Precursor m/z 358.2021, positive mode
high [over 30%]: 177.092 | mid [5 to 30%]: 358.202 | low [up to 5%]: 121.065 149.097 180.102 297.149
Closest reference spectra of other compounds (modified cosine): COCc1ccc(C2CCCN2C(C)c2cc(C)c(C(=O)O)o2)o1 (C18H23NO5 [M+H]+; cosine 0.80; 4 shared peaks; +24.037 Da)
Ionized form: [M+H]+
How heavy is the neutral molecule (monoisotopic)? 357.1940
Possible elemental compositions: C13H29ClFN5O3 (+1.5 ppm), C21H27NO4 (+2.3 ppm), C18H31NO4S (-7.2 ppm), C14H32NO7P (+8.9 ppm), C17H29FN3O2P (-9.3 ppm); 40 CHNOPSFCl formulas within 10 ppm
Best-fit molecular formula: C21H27NO4
Precursor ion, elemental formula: C21H28NO4+
Assigned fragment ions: 177.092 C11H13O2+
RDBE: 9
What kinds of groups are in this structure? alcohol, methoxy, tertiary amine, benzene ring
Inferred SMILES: COc1cc2c(c(CN(CCO)Cc3ccccc3OC)c1)OC(C)C2
Which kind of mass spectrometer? Bruker timsTOF Pro 2
Collision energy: 20 eV
CCS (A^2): 183.3
